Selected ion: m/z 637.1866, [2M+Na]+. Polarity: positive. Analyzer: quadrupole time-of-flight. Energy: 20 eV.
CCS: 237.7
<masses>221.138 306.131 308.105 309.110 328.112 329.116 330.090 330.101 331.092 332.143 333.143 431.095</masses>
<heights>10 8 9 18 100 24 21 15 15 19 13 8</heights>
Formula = C14H17N3O3S
